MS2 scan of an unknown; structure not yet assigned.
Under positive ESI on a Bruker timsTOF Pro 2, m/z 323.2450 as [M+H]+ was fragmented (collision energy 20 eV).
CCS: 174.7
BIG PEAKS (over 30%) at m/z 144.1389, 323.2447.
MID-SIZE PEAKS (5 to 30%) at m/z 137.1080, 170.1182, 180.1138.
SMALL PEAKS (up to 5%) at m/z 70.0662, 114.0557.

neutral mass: 322.2369
precursor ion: C17H31N4O2+
fragments: 180.1138 C9H14N3O+; 144.1389 C8H18NO+; 137.1080 C8H13N2+
diagnostic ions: 70.0662 = pyrrolinium (proline/pyrrolidine immonium)
formula: C17H30N4O2
rdbe: 5
groups: urea; pyrrolidine; pyrazole
smiles: Cc1nn(C)c(C)c1CCNC(=O)N1CCC(OCC(C)C)C1
name: 3-(2-methylpropoxy)-N-[2-(1,3,5-trimethyl-1H-pyrazol-4-yl)ethyl]pyrrolidine-1-carboxamide
